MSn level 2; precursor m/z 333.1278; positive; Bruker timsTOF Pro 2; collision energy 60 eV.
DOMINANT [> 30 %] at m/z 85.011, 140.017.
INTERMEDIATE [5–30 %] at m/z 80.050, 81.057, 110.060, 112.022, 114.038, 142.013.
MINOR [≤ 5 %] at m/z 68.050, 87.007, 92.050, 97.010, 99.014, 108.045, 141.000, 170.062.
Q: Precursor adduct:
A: [M+H]+
Q: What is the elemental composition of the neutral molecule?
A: C17H20N2O3S
Q: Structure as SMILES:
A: Cc1cc(NC(=O)C(C)(C)C)sc1C(=O)Nc1ccccc1O
Q: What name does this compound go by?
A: 5-(2,2-dimethylpropanamido)-N-(2-hydroxyphenyl)-3-methylthiophene-2-carboxamide
